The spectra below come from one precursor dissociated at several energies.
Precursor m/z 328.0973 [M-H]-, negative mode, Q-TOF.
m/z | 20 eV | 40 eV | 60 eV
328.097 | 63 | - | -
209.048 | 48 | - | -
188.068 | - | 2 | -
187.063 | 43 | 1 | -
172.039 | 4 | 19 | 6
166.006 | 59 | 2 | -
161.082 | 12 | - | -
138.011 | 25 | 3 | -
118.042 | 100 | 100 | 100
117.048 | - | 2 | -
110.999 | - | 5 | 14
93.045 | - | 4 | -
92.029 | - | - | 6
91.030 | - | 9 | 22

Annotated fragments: 209.048 C10H10ClN2O-; 187.063 C9H7N4O-; 166.006 C8H5ClNO-; 161.082 C8H9N4-; 138.011 C7H5ClN-; 118.042 C6H4N3-; 110.999 C6H4Cl-
Proposed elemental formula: C16H16ClN5O
Proposed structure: n1nc(C(C)NC(=O)NCc2ccc(Cl)cc2)n2ccccc12
